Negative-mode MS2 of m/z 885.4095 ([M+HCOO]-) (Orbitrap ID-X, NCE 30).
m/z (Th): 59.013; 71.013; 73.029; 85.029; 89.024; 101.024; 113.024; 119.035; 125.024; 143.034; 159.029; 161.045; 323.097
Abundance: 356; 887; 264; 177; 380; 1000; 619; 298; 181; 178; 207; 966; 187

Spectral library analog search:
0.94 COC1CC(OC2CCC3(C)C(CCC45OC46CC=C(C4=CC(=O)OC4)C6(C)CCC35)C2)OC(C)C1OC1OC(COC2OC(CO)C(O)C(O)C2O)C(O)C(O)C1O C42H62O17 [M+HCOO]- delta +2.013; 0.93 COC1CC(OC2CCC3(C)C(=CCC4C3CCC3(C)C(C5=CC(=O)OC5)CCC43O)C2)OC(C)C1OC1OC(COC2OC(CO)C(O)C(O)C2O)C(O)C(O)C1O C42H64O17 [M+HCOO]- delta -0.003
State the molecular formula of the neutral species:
C42H64O17
Characteristic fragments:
113.024 = hexuronic-acid or hexose ring fragment, 59.013 = acetate or sugar cross-ring ion
Identify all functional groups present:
lactone; ketone; alcohol; methoxy; glycoside
Structure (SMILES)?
COC1CC(OC2CCC3(C)C(CCC45CCC(C6=CC(=O)OC6)C(C)(CCC43)C5=O)C2)OC(C)C1OC1OC(COC2OC(CO)C(O)C(O)C2O)C(O)C(O)C1O
Organism(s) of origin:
Nerium oleander
